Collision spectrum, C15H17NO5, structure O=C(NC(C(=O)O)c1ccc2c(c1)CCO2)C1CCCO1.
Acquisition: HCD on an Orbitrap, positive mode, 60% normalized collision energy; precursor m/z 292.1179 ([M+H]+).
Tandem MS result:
**30-100%** 121.065 [C8H9O+] / 149.060 [C9H9O2+] / 93.070 [C7H9+]
**5-30%** 103.054 [C8H7+] / 177.055 [C10H9O3+] / 91.054 [C7H7+] / 95.049 / 131.049 [C9H7O+] / 79.054 [C6H7+] / 107.049 [C7H7O+] / 71.049 [C4H7O+]
**0-5%** 77.038 [C6H5+] / 68.997 [C3HO2+] / 105.070 [C8H9+] / 148.076 [C9H10NO+]
